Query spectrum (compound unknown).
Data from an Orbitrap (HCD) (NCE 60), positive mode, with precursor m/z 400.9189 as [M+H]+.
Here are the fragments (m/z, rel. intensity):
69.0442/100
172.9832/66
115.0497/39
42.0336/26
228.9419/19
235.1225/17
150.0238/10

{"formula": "C12H9BrN4OS3", "smiles": "Cc1nnc(SCC(=O)Nc2nc3ccc(Br)cc3s2)s1"}
